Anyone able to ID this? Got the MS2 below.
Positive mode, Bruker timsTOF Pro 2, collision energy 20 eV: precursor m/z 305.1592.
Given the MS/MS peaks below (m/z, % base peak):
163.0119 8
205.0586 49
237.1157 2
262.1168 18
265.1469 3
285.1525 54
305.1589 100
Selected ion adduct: [M+H]+. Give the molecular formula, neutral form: C13H19F3N4O. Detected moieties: amide, secondary amine, pyrazole, trifluoromethyl. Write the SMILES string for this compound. CC(C)n1ncc(C(=O)N2CCCNCC2)c1C(F)(F)F.
